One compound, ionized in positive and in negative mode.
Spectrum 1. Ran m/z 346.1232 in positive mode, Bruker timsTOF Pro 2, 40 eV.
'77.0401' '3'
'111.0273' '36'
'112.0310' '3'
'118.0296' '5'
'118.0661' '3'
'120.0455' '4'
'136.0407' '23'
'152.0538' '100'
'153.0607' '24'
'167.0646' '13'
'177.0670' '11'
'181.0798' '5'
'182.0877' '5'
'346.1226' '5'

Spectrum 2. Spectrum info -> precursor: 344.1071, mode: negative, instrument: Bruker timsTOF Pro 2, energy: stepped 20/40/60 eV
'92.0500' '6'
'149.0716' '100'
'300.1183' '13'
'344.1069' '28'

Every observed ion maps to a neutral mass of 345.1159 from 346.1232 as [M+H]+, 345.1144 from 344.1071 as [M-H]-.
FORMULA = C17H19N3O3S
FRAGMENTS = from the [M-H]- precursor, 300.1183 C16H18N3OS-, 149.0716 C8H9N2O-, 92.0500 C6H6N-
SMILES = Cc1nc2c(s1)C(N(C)C(=O)c1ccc(C(=O)O)c(C)n1)CCC2
